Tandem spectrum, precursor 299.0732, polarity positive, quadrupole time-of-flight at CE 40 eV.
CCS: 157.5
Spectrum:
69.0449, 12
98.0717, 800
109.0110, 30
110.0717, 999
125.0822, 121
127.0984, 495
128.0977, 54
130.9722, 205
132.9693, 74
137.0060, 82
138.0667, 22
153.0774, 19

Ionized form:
[M+H]+
What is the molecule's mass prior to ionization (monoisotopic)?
298.0655
Best-matching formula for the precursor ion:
C12H16ClN4OS+
What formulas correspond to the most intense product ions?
127.0984 C5H11N4+; 110.0717 C5H8N3+; 98.0717 C4H8N3+
Propose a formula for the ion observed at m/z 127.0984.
C5H11N4+
The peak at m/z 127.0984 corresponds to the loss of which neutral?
C7H5ClOS
Which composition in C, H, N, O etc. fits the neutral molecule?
C12H15ClN4OS
Degrees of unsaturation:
7
Identify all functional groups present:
amide, thiophene, aryl chloride
Suggested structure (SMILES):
Cn1c(C)nnc1CNC(=O)CCc1ccc(Cl)s1
